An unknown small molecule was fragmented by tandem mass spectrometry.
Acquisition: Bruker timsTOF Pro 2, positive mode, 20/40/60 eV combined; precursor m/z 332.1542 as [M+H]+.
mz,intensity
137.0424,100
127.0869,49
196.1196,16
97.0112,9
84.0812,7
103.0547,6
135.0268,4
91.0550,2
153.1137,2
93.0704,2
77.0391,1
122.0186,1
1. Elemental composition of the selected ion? C16H22N5OS+
2. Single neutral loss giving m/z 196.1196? C8H8S
3. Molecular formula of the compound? C16H21N5OS
4. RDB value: 9
5. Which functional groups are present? urea; pyrrolidine; thiophene
6. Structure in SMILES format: C1Cc2sccc2C(NC(=O)N2CCCC2Cn2ccnn2)C1
